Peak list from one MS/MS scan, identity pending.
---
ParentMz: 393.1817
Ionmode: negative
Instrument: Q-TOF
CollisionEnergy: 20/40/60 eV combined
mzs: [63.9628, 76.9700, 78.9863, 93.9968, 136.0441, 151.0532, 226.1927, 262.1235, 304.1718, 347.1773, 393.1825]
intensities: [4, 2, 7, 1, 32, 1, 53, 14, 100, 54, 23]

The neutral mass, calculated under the [M+HCOO]- assumption, is 393.1817 - 44.9982 = 348.1835 Da.
Mass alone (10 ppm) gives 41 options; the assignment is C14H28N4O4S, error +1.1 ppm, RDBE 3.
Fragment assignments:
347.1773 C14H27N4O4S-, loss of formic acid from the adduct (CH2O2)
304.1718 C13H26N3O3S-, loss of C2H3NO3
262.1235 C10H20N3O3S-, loss of C5H9NO3
226.1927 C12H24N3O-, loss of C3H5NO5S
136.0441 C4H10NO2S-, loss of C11H19N3O4
78.9863 CH3O2S-, loss of C14H26N4O4
63.9628 O2S-, loss of C15H29N4O4
Assigned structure C(CNC(=O)C1CCCN(C(N)=O)C1)CN(C(C)C)S(C)(=O)=O; molecular formula C14H28N4O4S.
